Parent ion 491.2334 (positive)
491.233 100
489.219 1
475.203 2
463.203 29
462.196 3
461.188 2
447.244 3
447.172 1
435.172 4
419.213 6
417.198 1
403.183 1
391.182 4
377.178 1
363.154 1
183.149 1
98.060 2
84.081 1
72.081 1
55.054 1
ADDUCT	[M]+
FORMULA	C32H31N2O3+
PRECURSOR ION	C32H31N2O3+
FRAGMENTS	463.203 C30H27N2O3+, 419.213 C29H27N2O+, 391.182 C27H23N2O+
CLASS	Benzopyrans / 1-benzopyrans
GROUPS	carboxylic acid; aniline nitrogen; benzene ring
SMILES	O=C(O)c1ccccc1C1=c2cc3c4c(c2Oc2c1cc1c5c2CCCN5CCC1)CCC[N+]=4CCC3
INSTRUMENT	Orbitrap ID-X, MSn scans merged into one pseudo-MS2
COLLISION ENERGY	NCE 20/40/60/75 merged
